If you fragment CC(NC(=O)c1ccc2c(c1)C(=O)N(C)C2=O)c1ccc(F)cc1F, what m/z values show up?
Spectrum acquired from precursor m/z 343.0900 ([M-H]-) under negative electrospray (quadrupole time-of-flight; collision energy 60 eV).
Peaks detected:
93.015 100
113.021 27 C6H3F2-
145.017 14 C8H3NO2-
160.041 32 C9H6NO2-
184.041 18 C11H6NO2-
185.036 10 C10H5N2O2-
264.047 94
293.072 10 C17H10FN2O2-
